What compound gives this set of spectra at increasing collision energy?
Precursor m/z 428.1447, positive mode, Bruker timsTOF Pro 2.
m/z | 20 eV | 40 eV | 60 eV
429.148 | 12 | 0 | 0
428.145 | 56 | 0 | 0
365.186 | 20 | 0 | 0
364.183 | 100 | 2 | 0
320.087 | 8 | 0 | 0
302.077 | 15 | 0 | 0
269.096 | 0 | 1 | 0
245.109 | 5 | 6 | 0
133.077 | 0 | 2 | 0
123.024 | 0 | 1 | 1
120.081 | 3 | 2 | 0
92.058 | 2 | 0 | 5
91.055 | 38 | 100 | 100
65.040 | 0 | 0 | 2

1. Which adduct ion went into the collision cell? [M+H]+
2. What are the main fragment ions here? 302.077 C15H13FN3OS+; 91.055 C7H7+
3. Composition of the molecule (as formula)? C22H22FN3O3S
4. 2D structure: c1(C2CC23CCN(S(=O)(=O)Cc2ccccc2)CC3)nnc(-c2cccc(F)c2)o1
